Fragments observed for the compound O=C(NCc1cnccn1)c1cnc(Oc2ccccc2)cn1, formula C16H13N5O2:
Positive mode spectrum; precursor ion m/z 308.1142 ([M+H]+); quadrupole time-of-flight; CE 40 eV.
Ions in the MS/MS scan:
77.039:0.26  89.039:0.07  93.046:0.22  116.050:0.52  144.045:1.00  171.056:0.84  199.051:0.07  290.105:0.02
Collision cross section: 177.4
